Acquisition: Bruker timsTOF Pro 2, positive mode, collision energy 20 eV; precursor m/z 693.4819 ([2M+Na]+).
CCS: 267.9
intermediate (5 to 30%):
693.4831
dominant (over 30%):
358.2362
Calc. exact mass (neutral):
335.2460
State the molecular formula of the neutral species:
C20H33NO3
